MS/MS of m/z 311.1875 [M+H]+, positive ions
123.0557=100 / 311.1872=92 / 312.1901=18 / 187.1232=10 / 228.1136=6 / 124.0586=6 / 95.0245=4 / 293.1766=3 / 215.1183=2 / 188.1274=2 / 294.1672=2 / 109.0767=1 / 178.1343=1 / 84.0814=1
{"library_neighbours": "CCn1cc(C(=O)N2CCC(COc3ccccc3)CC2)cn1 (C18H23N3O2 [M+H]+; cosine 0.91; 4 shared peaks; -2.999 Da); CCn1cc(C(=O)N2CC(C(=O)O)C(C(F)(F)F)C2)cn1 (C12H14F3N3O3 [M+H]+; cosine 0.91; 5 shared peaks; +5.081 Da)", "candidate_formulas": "C10H24ClFN8 (+1.9 ppm), C18H22N4O (+2.8 ppm), C14H27FO6 (+3.4 ppm), C16H32Cl2O (-9.0 ppm); 23 CHNOPSFCl formulas within 10 ppm", "formula": "C18H22N4O", "groups": "amide, tertiary amine, benzene ring, pyrrolidine, pyrazole", "smiles": "CCn1cc(C(=O)N2CC3CCCN3Cc3ccccc32)cn1", "instrument": "Bruker timsTOF Pro 2", "collision_energy": "20 eV", "ccs": "173.1"}
